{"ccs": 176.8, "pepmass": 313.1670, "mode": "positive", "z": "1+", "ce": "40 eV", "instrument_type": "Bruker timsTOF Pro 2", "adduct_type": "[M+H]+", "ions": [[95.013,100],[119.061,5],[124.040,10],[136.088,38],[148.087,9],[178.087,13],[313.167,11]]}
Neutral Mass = 312.1586
Precursor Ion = C17H21N4O2+
Fragments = 178.087 C10H12NO2+; 148.087 C8H10N3+; 136.088 C7H10N3+; 124.040 C6H6NO2+; 119.061 C7H7N2+; 95.013 C5H3O2+
Formula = C17H20N4O2
Rdbe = 10
Groups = amide, aniline nitrogen, piperidine, furan, pyrimidine
Smiles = O=C(c1ccco1)N1CCC(Nc2ccnc(C3CC3)n2)CC1
Name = 2-cyclopropyl-N-[1-(furan-2-carbonyl)piperidin-4-yl]pyrimidin-4-amine
